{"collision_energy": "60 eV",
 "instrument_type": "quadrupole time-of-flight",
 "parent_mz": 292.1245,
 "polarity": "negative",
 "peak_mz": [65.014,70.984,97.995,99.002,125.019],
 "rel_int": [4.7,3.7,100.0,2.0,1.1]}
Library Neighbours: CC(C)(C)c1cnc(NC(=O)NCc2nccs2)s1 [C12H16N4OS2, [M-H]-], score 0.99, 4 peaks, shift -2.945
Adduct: [M-H]-
Neutral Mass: 293.1310
Candidate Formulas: C13H19N5OS (+2.5 ppm), C11H21FN3O3P (+4.5 ppm), C8H19F4N5S (+7.0 ppm), C10H23N5OS2 (-9.0 ppm); 22 CHNOPSFCl formulas within 10 ppm
Formula: C13H19N5OS
Smiles: Cc1c(CNC(=O)Nc2ncc(C(C)C)s2)cnn1C
